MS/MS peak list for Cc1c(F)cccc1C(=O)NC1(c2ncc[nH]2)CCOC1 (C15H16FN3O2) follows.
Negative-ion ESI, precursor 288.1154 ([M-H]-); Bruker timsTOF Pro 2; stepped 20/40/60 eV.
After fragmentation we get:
[
152.0525 | 17 <C8H7FNO->
135.0552 | 100 <C7H7N2O->
107.0619 | 32 <C6H7N2->
]
Ion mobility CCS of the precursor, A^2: 183.7
